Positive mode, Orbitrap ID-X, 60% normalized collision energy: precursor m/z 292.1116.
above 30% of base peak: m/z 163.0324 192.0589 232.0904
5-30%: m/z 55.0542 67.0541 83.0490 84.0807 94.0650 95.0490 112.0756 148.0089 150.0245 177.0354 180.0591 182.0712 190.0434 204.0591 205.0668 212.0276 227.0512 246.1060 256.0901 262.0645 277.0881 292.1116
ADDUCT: [M+H]+
FORMULA: C14H17N3O2S
GROUPS: carboxylic acid; pyrrolidine; thiophene; pyrimidine
SMILES: CCc1cc2c(N3CC(C)C(C(=O)O)C3)ncnc2s1
